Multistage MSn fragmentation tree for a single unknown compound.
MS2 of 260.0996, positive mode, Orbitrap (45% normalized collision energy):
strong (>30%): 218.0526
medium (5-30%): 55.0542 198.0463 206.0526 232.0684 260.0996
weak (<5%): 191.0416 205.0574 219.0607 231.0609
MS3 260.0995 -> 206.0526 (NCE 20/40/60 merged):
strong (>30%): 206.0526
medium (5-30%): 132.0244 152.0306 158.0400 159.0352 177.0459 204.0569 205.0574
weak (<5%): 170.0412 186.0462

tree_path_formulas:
C14H12F2N3+ -(C4H6)-> C10H6F2N3+
Precursor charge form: [M+H]+. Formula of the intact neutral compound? C14H11F2N3. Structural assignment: C1CCCN1c1c(C#N)cnc2c(F)cc(F)cc12.
